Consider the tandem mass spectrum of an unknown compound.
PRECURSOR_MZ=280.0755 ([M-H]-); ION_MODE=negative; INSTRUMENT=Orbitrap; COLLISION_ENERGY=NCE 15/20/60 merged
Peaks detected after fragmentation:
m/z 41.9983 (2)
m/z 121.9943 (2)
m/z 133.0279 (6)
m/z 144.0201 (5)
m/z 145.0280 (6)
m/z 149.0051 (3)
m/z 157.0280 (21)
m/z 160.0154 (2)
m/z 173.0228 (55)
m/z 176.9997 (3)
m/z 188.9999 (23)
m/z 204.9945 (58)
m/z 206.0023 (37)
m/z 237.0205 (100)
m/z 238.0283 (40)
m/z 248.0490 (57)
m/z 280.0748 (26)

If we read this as [M-H]-, the neutral should be 280.0755 + 1.0073 = 281.0828 Da.
Candidate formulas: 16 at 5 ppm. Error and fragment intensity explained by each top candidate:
C7H16ClN7OS +0.8 ppm, 97%
C11H17ClFNO4 -0.8 ppm, 76%
C12H15N3O3S -2.3 ppm, 99%
C6H14F3N3O6 -2.5 ppm, 75%
Top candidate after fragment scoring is C12H15N3O3S at -2.3 ppm with RDBE 7.
Annotated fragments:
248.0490 C11H10N3O2S-, loss of methanol (CH4O)
238.0283 C9H8N3O3S-, loss of propene (C3H6)
237.0205 C9H7N3O3S-, loss of C3H7
206.0023 C8H4N3O2S-, loss of C4H10O
204.9945 C8H3N3O2S-, loss of C4H11O
188.9999 C8H3N3OS-, loss of C4H11O2
173.0228 C8H3N3O2-, loss of C4H11OS
157.0280 C8H3N3O-, loss of C4H11O2S
145.0280 C7H3N3O-, loss of C5H11O2S
Substructure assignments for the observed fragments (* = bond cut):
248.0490 *C(=O)Nc1nc2ccc([S+]([O-])CCC)cc2[nH]1
238.0283 *[S+]([O-])c1ccc2nc(NC(=O)OC)[nH]c2c1
237.0205 *[S+]([O-])c1ccc2nc(NC(=O)OC)[nH]c2c1
206.0023 *C(=O)Nc1nc2ccc([S+](*)[O-])cc2[nH]1
Identified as Ricobendazole (C12H15N3O3S); SMILES: CCC[S+]([O-])c1ccc2nc(NC(=O)OC)[nH]c2c1
